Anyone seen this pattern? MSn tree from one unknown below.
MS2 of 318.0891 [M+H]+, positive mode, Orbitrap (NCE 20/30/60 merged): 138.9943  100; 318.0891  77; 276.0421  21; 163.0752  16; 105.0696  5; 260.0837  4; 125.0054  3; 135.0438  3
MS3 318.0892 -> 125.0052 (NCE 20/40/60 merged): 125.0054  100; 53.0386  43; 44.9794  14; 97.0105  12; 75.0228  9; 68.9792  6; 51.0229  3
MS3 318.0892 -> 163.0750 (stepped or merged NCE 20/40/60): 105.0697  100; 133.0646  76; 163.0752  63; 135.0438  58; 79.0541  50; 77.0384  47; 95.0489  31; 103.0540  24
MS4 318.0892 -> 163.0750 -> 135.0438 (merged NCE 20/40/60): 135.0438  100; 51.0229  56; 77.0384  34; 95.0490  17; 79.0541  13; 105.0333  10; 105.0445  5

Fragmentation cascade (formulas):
C17H17ClNO3+ -(C7H6ClNO)-> C10H11O2+ -(C2H4)-> C8H7O2+
Assigned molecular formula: C17H16ClNO3
Proposed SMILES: CCCc1cc2c(cc1NC(=O)c1ccccc1Cl)OCO2
